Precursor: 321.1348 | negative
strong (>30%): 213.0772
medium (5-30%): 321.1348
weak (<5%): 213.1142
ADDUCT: [M-H]-
FORMULA: C18H18N4O2
FRAGMENTS: 213.0772 C11H9N4O-
SMILES: [nH]1c(C2=C(O)CN(C(C)Cc3ccco3)C2=N)nc2ccccc12
INSTRUMENT: Orbitrap ID-X
COLLISION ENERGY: NCE 15%
